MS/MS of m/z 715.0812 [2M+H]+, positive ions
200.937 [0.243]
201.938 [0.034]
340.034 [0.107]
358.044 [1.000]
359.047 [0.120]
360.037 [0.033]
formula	C15H17BrFNO3
fragments	340.034 C15H16BrFNO2+
smiles	C1CCC(CCC(=O)O)CN1C(=O)c1ccc(Br)c(F)c1
instrument	Bruker timsTOF Pro 2
collision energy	stepped 20/40/60 eV
ccs	228.2
